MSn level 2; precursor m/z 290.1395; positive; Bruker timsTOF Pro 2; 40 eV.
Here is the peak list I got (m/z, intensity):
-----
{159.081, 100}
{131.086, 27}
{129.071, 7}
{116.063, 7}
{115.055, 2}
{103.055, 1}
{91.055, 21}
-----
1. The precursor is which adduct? [M+H]+
2. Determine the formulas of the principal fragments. 159.081 C11H11O+; 131.086 C10H11+; 129.071 C10H9+; 116.063 C9H8+; 91.055 C7H7+
3. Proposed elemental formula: C16H19NO4
4. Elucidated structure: O=C(O)C1COCCN1C(=O)c1ccc2c(c1)CCCC2
